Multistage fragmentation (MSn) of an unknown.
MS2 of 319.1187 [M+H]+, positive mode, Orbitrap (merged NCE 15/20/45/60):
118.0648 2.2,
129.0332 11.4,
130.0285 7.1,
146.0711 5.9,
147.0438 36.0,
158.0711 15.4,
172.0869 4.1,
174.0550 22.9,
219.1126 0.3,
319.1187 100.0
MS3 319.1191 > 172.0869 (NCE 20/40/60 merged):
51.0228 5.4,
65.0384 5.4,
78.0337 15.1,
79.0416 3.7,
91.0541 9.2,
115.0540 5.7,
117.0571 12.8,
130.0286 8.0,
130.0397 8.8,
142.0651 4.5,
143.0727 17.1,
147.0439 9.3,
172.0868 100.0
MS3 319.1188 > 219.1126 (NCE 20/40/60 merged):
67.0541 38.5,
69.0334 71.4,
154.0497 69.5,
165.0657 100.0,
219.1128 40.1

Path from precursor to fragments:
C18H15N4O2+ -(C8H5NO2)-> C10H10N3+
Formula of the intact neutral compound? C18H14N4O2. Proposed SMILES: O=C1c2ccccc2C(=O)N1CCn1ccc(-c2cccnc2)n1.
